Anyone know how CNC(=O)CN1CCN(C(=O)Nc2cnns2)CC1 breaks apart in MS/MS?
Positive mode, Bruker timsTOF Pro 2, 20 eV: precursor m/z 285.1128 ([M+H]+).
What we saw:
"ProductMz","intensity"
"158.1293","100"
"184.1089","64"
"127.9920","45"
"156.1137","45"
"99.0920","35"
"257.1076","34"
"198.0704","15"
"125.0715","10"
